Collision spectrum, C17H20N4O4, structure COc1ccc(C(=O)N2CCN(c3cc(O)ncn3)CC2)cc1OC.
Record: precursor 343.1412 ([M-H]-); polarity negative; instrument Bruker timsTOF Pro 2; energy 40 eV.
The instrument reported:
strong (>30%): 136.052
medium (5-30%): 109.041 134.036 162.067 177.044 180.067 192.068 202.051 299.116 327.111 328.117
weak (<5%): 65.998 93.046 107.013 136.020 150.069 189.046 190.052 204.066 343.142
